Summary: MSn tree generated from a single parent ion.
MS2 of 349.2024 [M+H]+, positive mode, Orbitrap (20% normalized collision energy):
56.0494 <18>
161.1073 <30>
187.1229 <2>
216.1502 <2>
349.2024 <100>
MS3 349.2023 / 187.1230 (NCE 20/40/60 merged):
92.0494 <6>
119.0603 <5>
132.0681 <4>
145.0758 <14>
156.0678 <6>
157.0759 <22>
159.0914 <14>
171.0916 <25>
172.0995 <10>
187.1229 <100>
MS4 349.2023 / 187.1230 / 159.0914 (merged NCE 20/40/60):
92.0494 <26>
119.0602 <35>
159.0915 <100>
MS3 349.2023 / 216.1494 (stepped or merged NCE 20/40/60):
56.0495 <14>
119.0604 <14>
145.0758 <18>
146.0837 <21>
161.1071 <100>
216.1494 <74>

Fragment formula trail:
C21H25N4O+, minus C9H10N2O gives C12H15N2+, minus C2H4 gives C10H11N2+
C21H25N4O+, minus C8H7NO gives C13H18N3+
{"formula": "C21H24N4O", "smiles": "c1cc(C)ccc1NC(=O)N1CC(n2c(C(C)C)nc3ccccc32)C1"}
